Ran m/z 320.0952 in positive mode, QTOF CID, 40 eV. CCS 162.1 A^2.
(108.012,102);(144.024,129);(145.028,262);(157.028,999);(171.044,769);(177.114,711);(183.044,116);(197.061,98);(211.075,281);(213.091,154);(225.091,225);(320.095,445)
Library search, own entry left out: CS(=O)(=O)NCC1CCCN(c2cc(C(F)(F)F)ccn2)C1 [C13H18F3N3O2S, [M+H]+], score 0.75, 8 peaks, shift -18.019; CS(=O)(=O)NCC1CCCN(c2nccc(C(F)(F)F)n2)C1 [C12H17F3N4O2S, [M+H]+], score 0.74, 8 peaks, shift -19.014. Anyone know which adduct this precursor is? [M+H]+. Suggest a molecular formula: C11H18ClN5O2S. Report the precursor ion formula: C11H19ClN5O2S+. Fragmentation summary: 225.091 C10H14ClN4+; 213.091 C9H14ClN4+; 211.075 C9H12ClN4+; 183.044 C7H8ClN4+; 108.012 C2H6NO2S+. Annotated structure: CS(=O)(=O)NCC1CCCN(c2ncnc(N)c2Cl)C1.
